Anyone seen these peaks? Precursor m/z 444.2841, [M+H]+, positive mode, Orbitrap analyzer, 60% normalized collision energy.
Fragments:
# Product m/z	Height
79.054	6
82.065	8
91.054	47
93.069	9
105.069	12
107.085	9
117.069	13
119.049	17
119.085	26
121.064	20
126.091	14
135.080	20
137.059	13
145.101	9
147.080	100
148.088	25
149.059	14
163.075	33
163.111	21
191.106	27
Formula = C25H37N3O4
Smiles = CCOc1cc2c(cc1CNC(=O)N1CCC(CC(=O)NC3CCCC3)CC1)OC(C)C2
